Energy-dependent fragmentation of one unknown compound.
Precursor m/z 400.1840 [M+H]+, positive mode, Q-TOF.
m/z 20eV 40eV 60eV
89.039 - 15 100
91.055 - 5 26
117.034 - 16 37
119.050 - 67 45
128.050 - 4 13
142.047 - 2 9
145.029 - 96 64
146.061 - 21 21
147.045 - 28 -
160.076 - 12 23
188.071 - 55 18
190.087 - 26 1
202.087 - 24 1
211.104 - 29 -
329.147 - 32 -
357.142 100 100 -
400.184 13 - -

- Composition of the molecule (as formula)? C22H23F2N3O2
- SMILES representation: CN1CC(C(=O)N2CCCN(c3ccc(F)c(F)c3)CC2)c2ccccc2C1=O
